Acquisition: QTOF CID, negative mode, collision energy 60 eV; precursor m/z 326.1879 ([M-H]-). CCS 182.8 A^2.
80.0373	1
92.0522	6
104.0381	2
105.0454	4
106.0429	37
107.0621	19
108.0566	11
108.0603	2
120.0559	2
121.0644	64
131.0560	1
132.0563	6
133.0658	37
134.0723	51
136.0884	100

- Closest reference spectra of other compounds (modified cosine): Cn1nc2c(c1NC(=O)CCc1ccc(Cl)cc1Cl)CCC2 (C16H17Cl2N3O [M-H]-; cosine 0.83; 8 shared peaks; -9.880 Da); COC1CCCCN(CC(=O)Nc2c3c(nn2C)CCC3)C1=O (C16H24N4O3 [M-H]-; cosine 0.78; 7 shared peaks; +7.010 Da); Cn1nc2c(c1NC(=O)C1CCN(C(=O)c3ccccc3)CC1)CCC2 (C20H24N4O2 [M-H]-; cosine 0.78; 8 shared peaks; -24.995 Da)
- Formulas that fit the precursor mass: C12H25N9S (-0.6 ppm), C10H27FN7O2P (+1.2 ppm), C14H28F3N3S (-1.3 ppm), C19H25N3O2 (+1.5 ppm), C16H29ClF3N (+3.4 ppm); 27 CHNOPSFCl formulas within 10 ppm
- Top-ranked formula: C19H25N3O2
- Give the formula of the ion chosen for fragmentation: C19H24N3O2-
- Give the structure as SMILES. O=C(CC(C)Cc1cccc(OC)c1)Nc1c2c(nn1C)CCC2
